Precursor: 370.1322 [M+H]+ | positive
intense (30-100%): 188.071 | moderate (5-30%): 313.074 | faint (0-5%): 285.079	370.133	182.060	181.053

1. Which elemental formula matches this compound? C20H20ClN3O2
2. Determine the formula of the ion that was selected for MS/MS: C20H21ClN3O2+
3. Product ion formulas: 313.074 C17H14ClN2O2+; 285.079 C16H14ClN2O+; 188.071 C11H10NO2+
4. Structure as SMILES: c1(C(=O)NC2CC2)cccc(C(=O)N2CCN(C)c3ccc(Cl)cc32)c1
5. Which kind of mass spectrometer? Bruker timsTOF Pro 2
6. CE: 20 eV
7. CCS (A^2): 183.5
